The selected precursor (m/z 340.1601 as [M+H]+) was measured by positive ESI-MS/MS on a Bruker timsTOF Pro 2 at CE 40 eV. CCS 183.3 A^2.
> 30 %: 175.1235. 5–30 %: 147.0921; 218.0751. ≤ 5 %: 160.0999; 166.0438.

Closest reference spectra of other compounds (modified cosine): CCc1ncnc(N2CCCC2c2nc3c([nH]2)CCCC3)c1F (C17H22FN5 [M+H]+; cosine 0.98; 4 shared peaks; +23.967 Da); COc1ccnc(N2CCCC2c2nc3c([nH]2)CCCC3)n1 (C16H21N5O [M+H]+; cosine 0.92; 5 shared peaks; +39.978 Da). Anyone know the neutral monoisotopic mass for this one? 339.1518. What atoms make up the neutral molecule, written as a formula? C18H21N5S. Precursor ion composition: C18H22N5S+. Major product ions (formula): 218.0751 C11H12N3S+; 175.1235 C11H15N2+; 166.0438 C7H8N3S+; 160.0999 C10H12N2+; 147.0921 C9H11N2+. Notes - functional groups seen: pyrrolidine; thiophene; imidazole; pyrimidine. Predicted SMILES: Cc1csc2ncnc(N3CCCC3c3nc4c([nH]3)CCCC4)c12.
